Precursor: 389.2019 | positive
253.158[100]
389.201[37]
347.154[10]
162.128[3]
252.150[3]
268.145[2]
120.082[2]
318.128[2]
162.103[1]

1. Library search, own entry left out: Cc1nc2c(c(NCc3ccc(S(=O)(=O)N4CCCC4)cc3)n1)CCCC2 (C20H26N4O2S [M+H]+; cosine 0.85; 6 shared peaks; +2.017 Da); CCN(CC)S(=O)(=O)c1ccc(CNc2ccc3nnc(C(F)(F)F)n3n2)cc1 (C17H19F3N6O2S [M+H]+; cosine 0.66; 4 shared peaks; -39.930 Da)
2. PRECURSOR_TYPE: [M+H]+
3. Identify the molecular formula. C20H28N4O2S
4. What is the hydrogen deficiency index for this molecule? 9
5. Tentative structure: Cc1nc2c(c(NCc3ccc(S(=O)(=O)N(C)C(C)C)cc3)n1)CCCC2
6. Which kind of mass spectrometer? Bruker timsTOF Pro 2
7. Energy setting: 40 eV
8. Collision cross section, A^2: 207.7
